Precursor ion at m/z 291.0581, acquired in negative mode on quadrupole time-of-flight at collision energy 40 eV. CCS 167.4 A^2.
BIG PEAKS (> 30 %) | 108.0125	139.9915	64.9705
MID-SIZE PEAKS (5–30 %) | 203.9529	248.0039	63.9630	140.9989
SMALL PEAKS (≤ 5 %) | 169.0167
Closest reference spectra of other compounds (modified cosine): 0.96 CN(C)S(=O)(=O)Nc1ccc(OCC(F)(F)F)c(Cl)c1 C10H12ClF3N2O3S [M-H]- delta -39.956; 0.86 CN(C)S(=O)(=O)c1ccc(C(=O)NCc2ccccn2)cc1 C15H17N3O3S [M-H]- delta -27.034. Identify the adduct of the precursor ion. [M-H]-. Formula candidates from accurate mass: C8H11F2N6O2P (+1.6 ppm), C11H17ClN2O3S (+1.8 ppm), C9H19ClFO5P (+3.8 ppm), C7H17ClN2O8 (-6.7 ppm), C12H15F2O4P (-7.6 ppm); 55 CHNOPSFCl formulas within 10 ppm. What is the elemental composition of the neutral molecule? C11H17ClN2O3S. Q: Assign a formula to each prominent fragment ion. 139.9915 C6H3ClNO-, 108.0125 C2H6NO2S-, 64.9705 HO2S-. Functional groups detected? aniline nitrogen, sulfonamide, benzene ring, aryl chloride. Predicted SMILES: CCCOc1ccc(NS(=O)(=O)N(C)C)cc1Cl.
